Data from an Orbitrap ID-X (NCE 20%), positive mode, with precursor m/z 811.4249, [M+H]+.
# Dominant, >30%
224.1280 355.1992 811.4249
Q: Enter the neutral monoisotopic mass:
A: 810.4204
Q: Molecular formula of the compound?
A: C46H58N4O9
Q: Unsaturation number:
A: 20
Q: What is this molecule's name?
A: vinblastine
Q: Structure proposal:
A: CCC1(O)CC2CN(CCc3c([nH]c4ccccc34)C(C(=O)OC)(c3cc4c(cc3OC)N(C)C3C(O)(C(=O)OC)C(OC(C)=O)C5(CC)C=CCN6CCC43C65)C2)C1
Q: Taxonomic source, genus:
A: Catharanthus
